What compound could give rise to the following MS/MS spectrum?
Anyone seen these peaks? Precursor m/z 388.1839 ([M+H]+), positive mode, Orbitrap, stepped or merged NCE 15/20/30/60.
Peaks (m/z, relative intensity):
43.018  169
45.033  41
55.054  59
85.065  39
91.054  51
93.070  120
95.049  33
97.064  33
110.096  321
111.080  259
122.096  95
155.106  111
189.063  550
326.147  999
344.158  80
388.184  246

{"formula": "C18H24F3N3O3", "smiles": "c12c(c(C(F)(F)F)nn1CC(=O)N1CCCC(C3(C)OCCO3)C1)CCC2"}
